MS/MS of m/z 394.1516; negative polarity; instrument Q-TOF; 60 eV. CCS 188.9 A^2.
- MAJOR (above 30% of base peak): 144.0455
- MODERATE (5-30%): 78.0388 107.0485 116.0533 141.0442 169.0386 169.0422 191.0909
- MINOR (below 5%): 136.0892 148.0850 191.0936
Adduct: [M+HCOO]-
Candidate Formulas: C19H19N5O2 (-1.4 ppm), C12H25F2NO8 (-4.1 ppm), C16H20FN5O3 (-4.6 ppm); 52 CHNOPSFCl formulas within 10 ppm
Formula: C19H19N5O2
Fragments: 169.0422 C10H5N2O-, 144.0455 C9H6NO-, 141.0442 C9H5N2-
Smiles: c12cc(NCC)nnc1CCN(C(=O)c1cc3ccccc3[nH]c1=O)C2
